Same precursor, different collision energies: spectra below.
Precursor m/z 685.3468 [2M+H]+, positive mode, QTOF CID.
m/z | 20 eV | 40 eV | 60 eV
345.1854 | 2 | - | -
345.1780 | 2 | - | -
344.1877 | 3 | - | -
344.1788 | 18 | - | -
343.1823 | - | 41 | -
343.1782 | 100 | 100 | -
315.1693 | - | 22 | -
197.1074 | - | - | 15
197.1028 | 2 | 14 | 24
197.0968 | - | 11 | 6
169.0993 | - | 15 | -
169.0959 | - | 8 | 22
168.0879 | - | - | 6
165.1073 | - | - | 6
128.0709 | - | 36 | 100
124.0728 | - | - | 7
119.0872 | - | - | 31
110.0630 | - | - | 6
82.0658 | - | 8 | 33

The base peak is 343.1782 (C18H23N4O3+) when the collision energy is low and 128.0709 (C6H10NO2+) when it is high.
fragments	343.1782 C18H23N4O3+; 197.0968 C14H13O+; 128.0709 C6H10NO2+; 119.0872 C9H11+; 82.0658 C5H8N+
formula	C18H22N4O3
smiles	CCc1cccc(CC(=O)NC2CC(C(=O)O)CC2n2ccnn2)c1
